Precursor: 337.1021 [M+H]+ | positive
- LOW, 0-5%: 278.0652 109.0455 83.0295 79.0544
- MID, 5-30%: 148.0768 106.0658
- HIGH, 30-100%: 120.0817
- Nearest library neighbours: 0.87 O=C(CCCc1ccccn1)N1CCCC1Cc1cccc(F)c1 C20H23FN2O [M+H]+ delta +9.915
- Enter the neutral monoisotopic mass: 336.0944
- What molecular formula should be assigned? C16H17FN2O3S
- Identify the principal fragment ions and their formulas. 109.0455 C7H6F+
- Signature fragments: 109.0455 = fluorobenzyl
- Structure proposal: CNC(=O)C(NS(=O)(=O)c1cc(F)ccc1C)c1ccccc1
- Which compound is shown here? 2-(5-fluoro-2-methylbenzenesulfonamido)-N-methyl-2-phenylacetamide
- Instrument: Bruker timsTOF Pro 2
- CE: 20/40/60 eV combined
- Collision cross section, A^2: 172.0
